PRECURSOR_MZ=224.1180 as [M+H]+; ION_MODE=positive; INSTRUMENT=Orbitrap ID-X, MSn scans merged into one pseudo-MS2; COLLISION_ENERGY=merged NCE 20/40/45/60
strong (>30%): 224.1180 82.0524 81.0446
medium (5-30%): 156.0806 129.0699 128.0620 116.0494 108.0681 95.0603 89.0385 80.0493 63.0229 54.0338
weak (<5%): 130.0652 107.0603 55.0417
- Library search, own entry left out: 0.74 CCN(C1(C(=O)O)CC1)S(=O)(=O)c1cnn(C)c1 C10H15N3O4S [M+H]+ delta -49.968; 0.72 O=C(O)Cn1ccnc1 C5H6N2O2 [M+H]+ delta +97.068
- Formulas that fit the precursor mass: C14H13N3 (-1.0 ppm), C6H17N5O2S (+1.9 ppm)
- What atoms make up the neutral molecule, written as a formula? C14H13N3
- Write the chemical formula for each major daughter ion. 116.0494 C8H6N+; 82.0524 C4H6N2+; 81.0446 C4H5N2+
- Proposed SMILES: N#Cc1ccc(C2CCCc3cncn32)cc1
- What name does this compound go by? Fadrozole
